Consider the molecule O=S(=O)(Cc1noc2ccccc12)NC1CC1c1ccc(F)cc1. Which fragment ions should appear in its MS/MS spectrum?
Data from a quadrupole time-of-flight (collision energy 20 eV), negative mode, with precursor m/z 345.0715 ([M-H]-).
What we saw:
m/z, Intensity, assignment
117.0345, 9.8, C8H5O-
118.0300, 74.4, C7H4NO-
135.0614, 30.3, C9H8F-
148.0403, 9.3, 
161.0520, 100.0, 
172.0639, 16.0, 
227.0881, 8.4, 
238.0686, 15.0, 
253.1035, 62.6, 
254.1008, 15.6, 
281.1104, 71.3, 
345.0723, 65.6, C17H14FN2O3S-
CCS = 176.2
